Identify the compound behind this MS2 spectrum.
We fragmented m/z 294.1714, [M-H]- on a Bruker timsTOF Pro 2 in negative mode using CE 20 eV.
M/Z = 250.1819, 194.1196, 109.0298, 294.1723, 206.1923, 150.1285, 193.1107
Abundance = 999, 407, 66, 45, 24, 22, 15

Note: [M-H]- assumed; M = 294.1714 + 1.0073 = 295.1787 Da.
10 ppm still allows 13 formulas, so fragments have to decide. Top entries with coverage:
C16H25NO4 +1.1 ppm, 98%
C9H25N7O2S -1.2 ppm, 27%
C11H26ClN5O2 +4.0 ppm, 66%
C10H26N5O3P +4.6 ppm, 92%
C9H22FN7O3 +6.3 ppm, 27%
Assigning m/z 206.1923 as C14H24N- works for C16H25NO4; the same peak has no subformula in C10H26N5O3P.
With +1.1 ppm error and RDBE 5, C16H25NO4 fits the fragments better than the alternatives.
Working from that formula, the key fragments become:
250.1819 C15H24NO2-, loss of carbon dioxide (CO2)
194.1196 C11H16NO2-, loss of C5H8O2
109.0298 C6H5O2-, loss of C10H19NO2
Portions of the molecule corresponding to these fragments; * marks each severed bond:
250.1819 *c1oc(C(=O)N(CC(C)C)CC(C)(C)C)cc1C
The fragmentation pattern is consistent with c1c(C(=O)N(CC(C)C)CC(C)(C)C)oc(C(=O)O)c1C, formula C16H25NO4.
